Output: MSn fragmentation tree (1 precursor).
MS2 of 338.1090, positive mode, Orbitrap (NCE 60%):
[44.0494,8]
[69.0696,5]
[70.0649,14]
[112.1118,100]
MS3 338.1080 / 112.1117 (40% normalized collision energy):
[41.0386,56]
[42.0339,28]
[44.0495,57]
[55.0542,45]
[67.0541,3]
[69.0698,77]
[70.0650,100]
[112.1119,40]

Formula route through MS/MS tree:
C16H21ClN3OS+, minus C9H7ClN2OS gives C7H14N+
Q: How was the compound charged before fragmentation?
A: [M+H]+
Q: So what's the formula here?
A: C16H20ClN3OS
Q: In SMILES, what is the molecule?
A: CC1CCN(Cc2nnc(SCc3ccc(Cl)cc3)o2)CC1
Q: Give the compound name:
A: 4-chlorobenzyl 5-[(4-methyl-1-piperidinyl)methyl]-1,3,4-oxadiazol-2-yl sulfide
